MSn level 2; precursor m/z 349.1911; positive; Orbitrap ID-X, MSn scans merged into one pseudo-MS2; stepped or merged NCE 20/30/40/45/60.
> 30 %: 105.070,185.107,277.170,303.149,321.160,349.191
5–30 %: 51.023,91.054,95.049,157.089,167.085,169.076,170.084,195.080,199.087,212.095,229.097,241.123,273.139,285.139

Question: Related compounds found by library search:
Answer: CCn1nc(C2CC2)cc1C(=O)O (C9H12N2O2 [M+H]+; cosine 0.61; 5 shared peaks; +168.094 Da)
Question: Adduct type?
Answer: [M+H]+
Question: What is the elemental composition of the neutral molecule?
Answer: C22H24N2O2
Question: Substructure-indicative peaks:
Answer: 91.054 = benzyl/tropylium
Question: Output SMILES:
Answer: c1cccc(CCNc2c(C(=O)OCC)cnc3c(C)cc(C)cc23)c1
Question: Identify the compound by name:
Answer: ethyl 6,8-dimethyl-4-[(2-phenylethyl)amino]quinoline-3-carboxylate
